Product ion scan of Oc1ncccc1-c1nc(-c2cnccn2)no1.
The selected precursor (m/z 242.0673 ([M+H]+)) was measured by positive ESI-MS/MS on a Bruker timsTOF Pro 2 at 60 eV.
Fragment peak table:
TALL	66.034 [C4H4N+] 94.029 [C5H4NO+] 122.026
SHORT	165.038
Ion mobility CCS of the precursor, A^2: 147.4
